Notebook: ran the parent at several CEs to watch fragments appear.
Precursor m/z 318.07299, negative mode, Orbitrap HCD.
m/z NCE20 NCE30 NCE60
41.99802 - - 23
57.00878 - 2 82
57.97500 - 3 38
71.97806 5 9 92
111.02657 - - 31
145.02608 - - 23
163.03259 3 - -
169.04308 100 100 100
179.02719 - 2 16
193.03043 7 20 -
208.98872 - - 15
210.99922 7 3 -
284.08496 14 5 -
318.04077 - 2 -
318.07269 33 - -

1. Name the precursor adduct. [M-H]-
2. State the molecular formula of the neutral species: C15H17N3OS2
3. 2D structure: CCc1cc(C(=O)NNC(=S)NCc2ccccc2)cs1
